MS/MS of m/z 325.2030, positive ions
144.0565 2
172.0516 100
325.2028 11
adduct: [M+H]+
candidate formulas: C16H33FOS2 (+0.1 ppm), C19H24N4O (+2.2 ppm), C13H26F2N4O3 (-4.9 ppm), C14H24F4N4 (+6.2 ppm); 24 CHNOPSFCl formulas within 10 ppm
formula: C19H24N4O
smiles: c1(-c2ncn[nH]2)cccc(C(=O)N(CC2CCCCC2)C2CC2)c1
instrument: Bruker timsTOF Pro 2
collision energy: 20 eV
ccs: 183.4
